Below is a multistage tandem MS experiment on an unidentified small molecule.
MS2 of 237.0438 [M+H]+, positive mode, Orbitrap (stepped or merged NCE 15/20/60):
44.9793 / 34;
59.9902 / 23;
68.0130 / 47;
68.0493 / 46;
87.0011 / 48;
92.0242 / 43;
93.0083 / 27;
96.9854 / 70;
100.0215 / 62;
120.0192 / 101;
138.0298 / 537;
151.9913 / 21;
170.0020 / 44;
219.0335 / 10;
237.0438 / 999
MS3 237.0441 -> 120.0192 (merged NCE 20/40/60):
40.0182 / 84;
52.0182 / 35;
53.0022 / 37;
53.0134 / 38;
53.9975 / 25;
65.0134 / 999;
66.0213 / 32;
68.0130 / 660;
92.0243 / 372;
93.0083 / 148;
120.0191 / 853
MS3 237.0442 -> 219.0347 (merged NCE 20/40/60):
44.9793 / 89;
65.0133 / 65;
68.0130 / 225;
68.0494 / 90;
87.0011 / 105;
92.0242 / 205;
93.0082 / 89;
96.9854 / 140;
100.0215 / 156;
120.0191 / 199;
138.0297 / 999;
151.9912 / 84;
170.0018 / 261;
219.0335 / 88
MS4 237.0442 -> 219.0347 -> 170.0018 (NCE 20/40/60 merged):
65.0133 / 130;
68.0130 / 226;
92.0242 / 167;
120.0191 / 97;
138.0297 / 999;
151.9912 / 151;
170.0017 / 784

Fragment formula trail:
C9H9N4O2S+ -(H2O)-> C9H7N4OS+
Predicted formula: C9H8N4O2S. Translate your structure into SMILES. O=C(O)c1cn(-c2nc(C3CC3)ns2)cn1.
